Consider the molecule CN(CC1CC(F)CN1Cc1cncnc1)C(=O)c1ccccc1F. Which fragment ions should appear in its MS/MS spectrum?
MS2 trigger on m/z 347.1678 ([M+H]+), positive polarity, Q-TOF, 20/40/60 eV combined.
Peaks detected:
66.0338 6 C4H4N+
75.0225 4 C6H3+
80.0494 18 C5H6N+
93.0449 44 C5H5N2+
95.0294 20 C6H4F+
95.0605 11 C5H7N2+
122.0715 3 C6H8N3+
123.0244 83 C7H4FO+
154.0667 6 C8H9FNO+
166.0661 3 C9H9FNO+
174.1032 9
194.1094 64 C10H13FN3+
233.1088 4 C13H14FN2O+
253.1148 31 C13H15F2N2O+
347.1685 100 C18H21F2N4O+
